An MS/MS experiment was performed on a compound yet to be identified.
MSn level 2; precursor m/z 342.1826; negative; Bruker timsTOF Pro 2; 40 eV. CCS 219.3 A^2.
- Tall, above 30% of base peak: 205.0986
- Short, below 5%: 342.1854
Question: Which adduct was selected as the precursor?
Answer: [M-H]-
Question: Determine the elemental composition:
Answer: C19H25N3O3
Question: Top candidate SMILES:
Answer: O=C(Nc1ccc(C(=O)N2CCOCC2)cc1)C1CC12CCNCC2
Question: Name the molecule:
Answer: N-[4-(morpholine-4-carbonyl)phenyl]-6-azaspiro[2.5]octane-1-carboxamide
